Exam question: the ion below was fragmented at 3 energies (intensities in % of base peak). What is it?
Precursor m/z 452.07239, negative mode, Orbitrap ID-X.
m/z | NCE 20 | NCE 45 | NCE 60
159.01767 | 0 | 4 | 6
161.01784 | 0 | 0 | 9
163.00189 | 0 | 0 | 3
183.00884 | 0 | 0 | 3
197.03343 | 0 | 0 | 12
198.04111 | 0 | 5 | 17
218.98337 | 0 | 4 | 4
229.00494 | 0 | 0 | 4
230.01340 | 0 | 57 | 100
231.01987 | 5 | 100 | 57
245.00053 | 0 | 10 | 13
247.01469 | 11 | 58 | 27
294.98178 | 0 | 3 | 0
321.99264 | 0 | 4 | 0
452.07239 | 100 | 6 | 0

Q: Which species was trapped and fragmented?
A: [M-H]-
Q: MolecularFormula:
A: C20H18F3N3O2S2
Q: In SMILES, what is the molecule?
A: Cc1sc(-c2cc(C(F)(F)F)[nH]n2)cc1S(=O)(=O)N1CC=C(c2ccccc2)CC1
